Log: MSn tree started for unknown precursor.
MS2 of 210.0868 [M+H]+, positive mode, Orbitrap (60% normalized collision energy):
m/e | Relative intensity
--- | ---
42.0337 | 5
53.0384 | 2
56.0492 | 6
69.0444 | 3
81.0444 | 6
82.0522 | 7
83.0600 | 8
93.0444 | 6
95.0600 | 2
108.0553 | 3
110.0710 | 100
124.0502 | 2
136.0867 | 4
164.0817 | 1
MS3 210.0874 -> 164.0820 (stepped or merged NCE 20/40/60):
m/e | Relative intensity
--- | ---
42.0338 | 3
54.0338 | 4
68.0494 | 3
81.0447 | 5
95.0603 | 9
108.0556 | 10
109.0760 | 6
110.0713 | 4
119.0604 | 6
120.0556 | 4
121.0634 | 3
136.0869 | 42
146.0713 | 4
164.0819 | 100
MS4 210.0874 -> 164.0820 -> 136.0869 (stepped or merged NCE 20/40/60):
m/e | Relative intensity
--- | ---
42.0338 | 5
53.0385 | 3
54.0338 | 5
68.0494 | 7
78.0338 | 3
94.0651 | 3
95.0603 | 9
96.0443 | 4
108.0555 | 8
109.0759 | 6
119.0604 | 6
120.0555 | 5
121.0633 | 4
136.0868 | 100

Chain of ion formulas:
C9H12N3O3+ -(CH2O2)-> C8H10N3O+ -(CO)-> C7H10N3+
Q: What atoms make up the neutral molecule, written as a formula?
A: C9H11N3O3
Q: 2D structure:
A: Cn1ccc(N2CC(C(=O)O)CC2=O)n1
Q: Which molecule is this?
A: 1-(1-methyl-1H-pyrazol-3-yl)-5-oxopyrrolidine-3-carboxylic acid
